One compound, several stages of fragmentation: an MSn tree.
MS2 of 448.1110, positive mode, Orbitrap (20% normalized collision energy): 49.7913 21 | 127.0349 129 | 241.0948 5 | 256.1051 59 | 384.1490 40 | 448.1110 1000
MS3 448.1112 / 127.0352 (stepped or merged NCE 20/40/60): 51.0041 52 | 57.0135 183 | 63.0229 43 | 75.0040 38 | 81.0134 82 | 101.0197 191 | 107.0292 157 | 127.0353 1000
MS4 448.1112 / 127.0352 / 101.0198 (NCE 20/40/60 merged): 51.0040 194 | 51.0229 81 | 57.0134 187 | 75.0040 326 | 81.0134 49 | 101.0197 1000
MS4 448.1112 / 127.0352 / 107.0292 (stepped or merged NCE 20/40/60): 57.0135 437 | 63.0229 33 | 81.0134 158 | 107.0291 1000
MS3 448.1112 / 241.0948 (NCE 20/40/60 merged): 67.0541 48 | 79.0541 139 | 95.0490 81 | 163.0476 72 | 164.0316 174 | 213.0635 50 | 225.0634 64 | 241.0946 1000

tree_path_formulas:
C19H19F5N3O2S+, minus C12H14F3N3O2S gives C7H5F2+, minus C2H2 gives C5H3F2+
C19H19F5N3O2S+, minus C12H14F3N3O2S gives C7H5F2+, minus FH gives C7H4F+
C19H19F5N3O2S+, minus C7H7F2NO2S gives C12H12F3N2+
Question: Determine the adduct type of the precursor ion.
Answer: [M+H]+
Question: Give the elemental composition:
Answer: C19H18F5N3O2S
Question: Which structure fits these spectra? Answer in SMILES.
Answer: O=S(=O)(Cc1cc(F)ccc1F)N1CCC2CN(c3ccc(C(F)(F)F)cn3)CC21
Question: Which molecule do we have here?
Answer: 2-{1-[(2,5-difluorophenyl)methanesulfonyl]-octahydropyrrolo[2,3-c]pyrrol-5-yl}-5-(trifluoromethyl)pyridine
